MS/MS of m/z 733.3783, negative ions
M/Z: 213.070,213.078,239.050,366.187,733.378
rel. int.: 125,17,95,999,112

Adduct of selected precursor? [2M-H]-. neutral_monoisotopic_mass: 367.1930. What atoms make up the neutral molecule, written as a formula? C18H29N3O3S. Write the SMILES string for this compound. CNS(=O)(=O)c1cccc(C(C)NC(=O)NC2CCC(C)(C)CC2)c1. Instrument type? Bruker timsTOF Pro 2. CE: 20/40/60 eV combined. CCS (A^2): 266.5.
